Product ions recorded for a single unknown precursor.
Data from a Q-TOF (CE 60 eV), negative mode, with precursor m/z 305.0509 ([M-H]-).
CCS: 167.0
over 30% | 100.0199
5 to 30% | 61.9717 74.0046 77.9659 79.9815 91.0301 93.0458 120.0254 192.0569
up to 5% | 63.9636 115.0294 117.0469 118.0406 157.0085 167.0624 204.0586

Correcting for [M-H]-, the parent compound comes out at 305.0509 + 1.0073 = 306.0582 Da.
Taking C13H11FN4O2S from the 72 candidates at 10 ppm (-1.6 ppm error, RDBE 10).
Fragment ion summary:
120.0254 C7H3FN-, loss of C6H7N3O2S
93.0458 C5H5N2-, loss of C8H5FN2O2S
91.0301 C5H3N2-, loss of C8H7FN2O2S
79.9815 H2NO2S-, loss of C13H8FN3
77.9659 NO2S-, loss of C13H10FN3
61.9717 NOS-, loss of C13H10FN3O
Verdict: N#Cc1ccc(CNc2ncccc2S(N)(=O)=O)c(F)c1 (formula C13H11FN4O2S).
